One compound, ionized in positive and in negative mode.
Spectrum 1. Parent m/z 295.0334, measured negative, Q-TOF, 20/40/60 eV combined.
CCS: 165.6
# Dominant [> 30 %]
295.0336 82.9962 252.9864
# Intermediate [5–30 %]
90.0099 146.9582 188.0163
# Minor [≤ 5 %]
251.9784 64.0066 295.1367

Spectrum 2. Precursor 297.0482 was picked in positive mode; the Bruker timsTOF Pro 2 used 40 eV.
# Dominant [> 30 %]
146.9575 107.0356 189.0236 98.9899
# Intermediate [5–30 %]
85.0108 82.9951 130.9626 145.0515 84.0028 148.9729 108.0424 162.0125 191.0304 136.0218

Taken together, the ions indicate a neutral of 296.0407 from 295.0334 as [M-H]-; 296.0409 from 297.0482 as [M+H]+.
formula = C11H12N4O2S2
fragments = from the [M+H]+ precursor, 146.9575 C4H3O2S2+; 130.9626 C4H3OS2+; 107.0356 C4H3N4+; 85.0108 C4H5S+; 82.9951 C4H3S+
smiles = CC(C)n1cc(C#N)c(NS(=O)(=O)c2cccs2)n1
name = N-[4-cyano-1-(propan-2-yl)-1H-pyrazol-3-yl]thiophene-2-sulfonamide
